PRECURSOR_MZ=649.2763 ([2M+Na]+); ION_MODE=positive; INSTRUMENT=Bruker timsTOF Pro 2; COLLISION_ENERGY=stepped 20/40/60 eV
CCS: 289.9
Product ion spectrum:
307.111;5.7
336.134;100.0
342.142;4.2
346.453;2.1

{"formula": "C17H19N3O3", "smiles": "c1cc(NC(=O)COc2cc(C)on2)cc2ccn(CCC)c12", "name": "2-[(5-methyl-1,2-oxazol-3-yl)oxy]-N-(1-propyl-1H-indol-5-yl)acetamide"}
